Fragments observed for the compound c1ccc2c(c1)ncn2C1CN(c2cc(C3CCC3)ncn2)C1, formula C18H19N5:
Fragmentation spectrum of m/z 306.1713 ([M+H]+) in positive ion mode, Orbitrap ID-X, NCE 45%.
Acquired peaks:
{"ms2": [[105.044,6,"C6H5N2+"],[131.060,3,"C8H7N2+"],[133.076,3,"C8H9N2+"],[134.071,96,"C7H8N3+"],[145.076,8,"C9H9N2+"],[157.076,4,"C10H9N2+"],[160.087,100,"C9H10N3+"],[162.102,38,"C9H12N3+"],[188.118,14,"C11H14N3+"],[217.145,2],[237.114,4],[278.140,96,"C16H16N5+"],[306.172,20,"C18H20N5+"]]}
